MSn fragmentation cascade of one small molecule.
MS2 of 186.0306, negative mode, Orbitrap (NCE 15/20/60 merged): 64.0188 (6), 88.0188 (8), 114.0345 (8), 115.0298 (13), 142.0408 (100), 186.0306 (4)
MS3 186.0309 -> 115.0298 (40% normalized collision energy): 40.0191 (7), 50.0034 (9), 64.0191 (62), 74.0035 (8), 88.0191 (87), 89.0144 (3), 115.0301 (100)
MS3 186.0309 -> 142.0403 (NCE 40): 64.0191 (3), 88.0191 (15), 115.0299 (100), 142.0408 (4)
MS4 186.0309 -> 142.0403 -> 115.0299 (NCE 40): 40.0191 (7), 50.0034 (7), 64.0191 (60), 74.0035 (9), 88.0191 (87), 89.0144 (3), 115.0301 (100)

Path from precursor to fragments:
C9H4N3O2- -(C2HNO2)-> C7H3N2-
C9H4N3O2- -(CO2)-> C8H4N3- -(CHN)-> C7H3N2-
Name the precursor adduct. [M-H]-. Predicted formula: C9H5N3O2. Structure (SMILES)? N#Cc1ccn2ncc(C(=O)O)c2c1.
